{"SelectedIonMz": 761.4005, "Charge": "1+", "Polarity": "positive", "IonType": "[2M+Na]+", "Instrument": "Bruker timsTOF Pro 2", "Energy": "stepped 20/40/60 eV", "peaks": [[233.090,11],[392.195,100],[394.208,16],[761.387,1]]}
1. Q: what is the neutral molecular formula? C21H27N3O3
2. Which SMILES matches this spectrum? O=C(NC1CCN(C2CCOCC2)C1=O)N1CCC=C(c2ccccc2)C1
3. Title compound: N-[1-(oxan-4-yl)-2-oxopyrrolidin-3-yl]-5-phenyl-1,2,3,6-tetrahydropyridine-1-carboxamide
